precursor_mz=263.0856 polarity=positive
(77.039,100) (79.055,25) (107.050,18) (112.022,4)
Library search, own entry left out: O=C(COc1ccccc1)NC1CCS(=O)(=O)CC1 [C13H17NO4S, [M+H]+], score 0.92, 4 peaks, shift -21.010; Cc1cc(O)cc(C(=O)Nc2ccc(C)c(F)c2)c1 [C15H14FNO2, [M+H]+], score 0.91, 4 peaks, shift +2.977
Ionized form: [M+H]+
Formula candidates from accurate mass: C13H14N2O2S (+2.8 ppm), C10H18ClF3S (+5.1 ppm), C10H13ClF2N4 (-5.2 ppm); 32 CHNOPSFCl formulas within 10 ppm
MolecularFormula: C13H14N2O2S
Precursor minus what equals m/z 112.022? C8H9NO2
2D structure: CC(NC(=O)c1ccoc1C1CC1)c1nccs1
MS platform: Bruker timsTOF Pro 2
CE: 60 eV
CCS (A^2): 158.7
